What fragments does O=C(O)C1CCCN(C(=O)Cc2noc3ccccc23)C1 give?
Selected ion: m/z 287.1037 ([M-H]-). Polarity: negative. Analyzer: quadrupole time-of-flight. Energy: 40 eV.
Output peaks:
(92.0261 6), (102.0344 3), (118.0290 4), (120.0222 10), (128.0721 100), (130.0299 13), (174.0427 13), (175.0506 3)
Ion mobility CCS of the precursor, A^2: 165.9
